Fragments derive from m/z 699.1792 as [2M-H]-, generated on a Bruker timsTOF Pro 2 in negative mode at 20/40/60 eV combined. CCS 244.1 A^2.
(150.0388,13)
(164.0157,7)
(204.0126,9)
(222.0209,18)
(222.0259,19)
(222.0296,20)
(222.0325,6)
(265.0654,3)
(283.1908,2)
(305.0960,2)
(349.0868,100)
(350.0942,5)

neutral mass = 350.0936
formula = C16H18N2O5S
precursor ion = C32H35N4O10S2-
fragments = 265.0654 C12H13N2O3S-; 204.0126 C10H6NO2S-; 150.0388 C8H8NS-
groups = carboxylic acid; amide; lactam; thioether; benzene ring; morpholine
smiles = O=C(O)CC1CN(C(=O)CN2C(=O)CSc3ccccc32)CCO1
